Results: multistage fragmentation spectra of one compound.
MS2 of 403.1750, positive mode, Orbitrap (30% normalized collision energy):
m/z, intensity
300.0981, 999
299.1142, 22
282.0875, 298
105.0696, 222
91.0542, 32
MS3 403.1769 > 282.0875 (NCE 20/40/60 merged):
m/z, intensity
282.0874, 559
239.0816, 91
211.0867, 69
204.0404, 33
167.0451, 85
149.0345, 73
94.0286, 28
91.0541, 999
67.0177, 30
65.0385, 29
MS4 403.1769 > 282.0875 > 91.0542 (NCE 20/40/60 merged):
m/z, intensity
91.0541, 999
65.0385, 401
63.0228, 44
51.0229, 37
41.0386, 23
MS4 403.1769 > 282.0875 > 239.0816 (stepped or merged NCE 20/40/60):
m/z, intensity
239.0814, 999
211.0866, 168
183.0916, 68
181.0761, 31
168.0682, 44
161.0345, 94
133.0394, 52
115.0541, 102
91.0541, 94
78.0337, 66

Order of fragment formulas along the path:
C23H23N4O3+ -(C8H11N)-> C15H12N3O3+ -(C8H5N3O3)-> C7H7+
C23H23N4O3+ -(C8H11N)-> C15H12N3O3+ -(CHNO)-> C14H11N2O2+
1. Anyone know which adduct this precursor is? [M+H]+
2. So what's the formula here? C23H22N4O3
3. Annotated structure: CC(NC(=O)c1cn(C)c2c(=O)n(Cc3ccccc3)c(=O)[nH]c12)c1ccccc1
